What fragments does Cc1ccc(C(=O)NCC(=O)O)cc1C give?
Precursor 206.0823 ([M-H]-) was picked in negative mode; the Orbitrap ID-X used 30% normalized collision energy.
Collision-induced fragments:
56.0140;0.04 C2H2NO-,105.0709;0.86 C8H9-,149.0606;0.03,160.0765;0.24 C10H10NO-,162.0922;1.00 C10H12NO-,206.0818;0.22 C11H12NO3-
